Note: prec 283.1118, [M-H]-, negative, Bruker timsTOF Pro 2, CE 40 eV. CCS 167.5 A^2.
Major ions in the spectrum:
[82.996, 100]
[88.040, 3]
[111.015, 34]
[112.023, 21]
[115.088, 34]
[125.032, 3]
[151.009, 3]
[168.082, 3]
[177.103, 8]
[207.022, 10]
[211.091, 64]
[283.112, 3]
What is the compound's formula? C13H20N2O3S. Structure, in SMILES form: COCC(=O)NC(C(=O)NCc1ccsc1)C(C)C.
